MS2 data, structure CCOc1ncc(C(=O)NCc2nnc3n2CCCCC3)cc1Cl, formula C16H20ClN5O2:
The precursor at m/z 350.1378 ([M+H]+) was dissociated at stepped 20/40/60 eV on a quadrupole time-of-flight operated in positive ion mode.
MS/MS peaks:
72.985 4
127.990 12
138.103 4
150.103 16
155.985 51
167.130 5
184.017 20
322.107 3
350.139 100
